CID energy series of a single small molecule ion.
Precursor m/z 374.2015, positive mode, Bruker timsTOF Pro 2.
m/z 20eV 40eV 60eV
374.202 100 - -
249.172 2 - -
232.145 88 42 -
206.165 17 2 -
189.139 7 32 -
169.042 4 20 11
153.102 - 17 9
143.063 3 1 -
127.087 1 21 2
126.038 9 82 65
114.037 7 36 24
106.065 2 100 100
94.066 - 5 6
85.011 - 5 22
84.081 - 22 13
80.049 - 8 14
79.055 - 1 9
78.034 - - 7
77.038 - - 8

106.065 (C7H8N+) becomes the base peak at high energy, while 374.202 (C19H28N5OS+) holds that role at low energy.
Q: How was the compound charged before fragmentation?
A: [M+H]+
Q: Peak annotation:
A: 232.145 C13H18N3O+; 206.165 C12H20N3+; 189.139 C12H17N2+; 169.042 C7H9N2OS+; 153.102 C8H13N2O+; 127.087 C6H11N2O+; 126.038 C6H8NS+; 114.037 C5H8NS+
Q: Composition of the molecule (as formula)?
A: C19H27N5OS
Q: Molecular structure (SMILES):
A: Cc1nc(C)c(CNC(=O)NC2CCN(C(C)c3ccncc3)CC2)s1
